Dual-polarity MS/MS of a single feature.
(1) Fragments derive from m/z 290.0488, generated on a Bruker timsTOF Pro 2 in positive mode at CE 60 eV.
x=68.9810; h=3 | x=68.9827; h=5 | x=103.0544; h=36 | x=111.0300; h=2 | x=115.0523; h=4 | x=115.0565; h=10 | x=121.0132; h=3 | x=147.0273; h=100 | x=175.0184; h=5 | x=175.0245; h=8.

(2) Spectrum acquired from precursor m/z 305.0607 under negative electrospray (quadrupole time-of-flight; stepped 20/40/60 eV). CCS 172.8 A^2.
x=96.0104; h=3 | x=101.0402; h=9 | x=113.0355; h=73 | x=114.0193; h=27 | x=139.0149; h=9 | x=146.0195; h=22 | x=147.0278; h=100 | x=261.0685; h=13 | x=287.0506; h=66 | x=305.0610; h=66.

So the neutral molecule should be 306.0681 from 290.0488 as [M+H-NH3]+; 306.0680 from 305.0607 as [M-H]-.
Q: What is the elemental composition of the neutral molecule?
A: C14H14N2O4S
Q: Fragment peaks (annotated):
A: from the [M-H]- precursor, 287.0506 C14H11N2O3S-, 147.0278 C9H7S-, 146.0195 C9H6S-, 114.0193 C4H4NO3-, 113.0355 C4H5N2O2-
Q: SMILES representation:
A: Cc1c(C(=O)NC(CC(N)=O)C(=O)O)sc2ccccc12
Q: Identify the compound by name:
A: 3-carbamoyl-2-[(3-methyl-1-benzothiophen-2-yl)formamido]propanoic acid
